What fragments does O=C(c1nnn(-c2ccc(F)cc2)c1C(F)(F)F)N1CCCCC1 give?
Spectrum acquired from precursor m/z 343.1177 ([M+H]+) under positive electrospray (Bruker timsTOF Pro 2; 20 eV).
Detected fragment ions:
mz,intensity,formula
84.082,23,C5H10N+
112.077,21,C6H10NO+
204.043,2,
212.032,25,
216.044,12,
218.122,15,
221.052,8,
227.098,3,
230.023,9,
232.039,42,
233.048,8,
255.094,14,
275.100,52,
287.118,26,
295.106,61,
298.086,3,
315.113,2,
343.119,100,C15H15F4N4O+
Ion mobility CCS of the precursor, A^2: 170.6
